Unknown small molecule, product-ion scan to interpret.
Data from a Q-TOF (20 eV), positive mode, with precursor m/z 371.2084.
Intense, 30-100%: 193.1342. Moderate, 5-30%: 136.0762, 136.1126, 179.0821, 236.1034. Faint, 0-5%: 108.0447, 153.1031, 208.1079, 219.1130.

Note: [M+H]+ assumed; M = 371.2084 - 1.0073 = 370.2011 Da.
Formula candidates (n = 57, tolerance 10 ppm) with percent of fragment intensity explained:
C13H26N10OS -0.1 ppm, 100%
C17H27FN4O4 -1.4 ppm, 100%
C20H26N4O3 +1.7 ppm, 100%
C18H31N2O4P -2.8 ppm, 100%
Rather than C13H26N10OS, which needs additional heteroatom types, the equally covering C20H26N4O3 is selected (+1.7 ppm, RDBE 10).
Peak-by-peak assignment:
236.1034 C11H14N3O3+, loss of C9H13N
193.1342 C11H17N2O+, loss of C9H10N2O2
179.0821 C9H11N2O2+, loss of C11H16N2O
136.1126 C9H14N+, loss of C11H13N3O3
136.0762 C8H10NO+, loss of C12H17N3O2
Substructure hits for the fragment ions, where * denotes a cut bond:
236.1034 *C(=O)CNC(=O)NCc1cccnc1OCC
193.1342 *NCC(=O)Nc1c(C)cc(C)cc1C
179.0821 *C(=O)NCc1cccnc1OCC
136.1126 *Nc1c(C)cc(C)cc1C
The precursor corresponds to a C20H26N4O3 species with structure CCOc1ncccc1CNC(=O)NCC(=O)Nc1c(C)cc(C)cc1C.
